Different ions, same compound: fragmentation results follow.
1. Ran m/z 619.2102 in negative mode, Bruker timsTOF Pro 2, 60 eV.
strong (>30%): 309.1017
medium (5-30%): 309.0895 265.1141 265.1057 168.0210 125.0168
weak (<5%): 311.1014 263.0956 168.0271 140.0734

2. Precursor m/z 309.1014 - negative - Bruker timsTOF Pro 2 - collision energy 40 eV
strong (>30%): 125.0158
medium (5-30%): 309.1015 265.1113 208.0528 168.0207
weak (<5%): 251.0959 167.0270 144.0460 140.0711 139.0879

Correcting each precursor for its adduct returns 310.1087 from 619.2102 as [2M-H]-, 310.1087 from 309.1014 as [M-H]-.
{"formula": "C15H19ClN2O3", "fragments": "from the [2M-H]- precursor, 309.1017 C15H18ClN2O3-, 263.0956 C14H16ClN2O-, 125.0168 C7H6Cl-", "smiles": "Cc1cc(C(=O)NC2CCN(CC(=O)O)CC2)ccc1Cl", "name": "2-[4-(4-chloro-3-methylbenzamido)piperidin-1-yl]acetic acid"}
